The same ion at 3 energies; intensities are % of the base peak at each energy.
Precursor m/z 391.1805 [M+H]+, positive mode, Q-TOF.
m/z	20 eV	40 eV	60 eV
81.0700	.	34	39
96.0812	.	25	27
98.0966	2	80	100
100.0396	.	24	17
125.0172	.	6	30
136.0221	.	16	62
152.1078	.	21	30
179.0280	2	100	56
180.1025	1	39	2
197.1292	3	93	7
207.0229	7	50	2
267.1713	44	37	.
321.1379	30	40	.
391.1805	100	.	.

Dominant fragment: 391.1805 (C19H27N4O3S+) at low energy, 98.0966 (C6H12N+) at high energy.
Fragments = 321.1379 C15H21N4O2S+, 197.1292 C10H17N2O2+, 180.1025 C10H14NO2+, 179.0280 C8H7N2OS+, 152.1078 C9H14NO+, 125.0172 C5H5N2S+, 98.0966 C6H12N+, 96.0812 C6H10N+
Formula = C19H26N4O3S
Name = N-[(1-{3-[3-(thiophen-3-yl)-1,2,4-oxadiazol-5-yl]propanoyl}piperidin-3-yl)methyl]butanamide
Smiles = CCCC(=O)NCC1CCCN(C(=O)CCc2nc(-c3ccsc3)no2)C1
